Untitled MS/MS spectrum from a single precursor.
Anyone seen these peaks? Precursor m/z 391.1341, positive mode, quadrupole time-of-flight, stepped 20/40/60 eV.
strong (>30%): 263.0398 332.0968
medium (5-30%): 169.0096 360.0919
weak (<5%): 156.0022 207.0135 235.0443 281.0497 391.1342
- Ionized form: [M+H]+
- Top-ranked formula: C19H20ClFN4O2
- Structural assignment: Clc1ccc(-n2nc(C(=O)N3CCCC3C(=O)NC)c3c2CCC3)c(F)c1
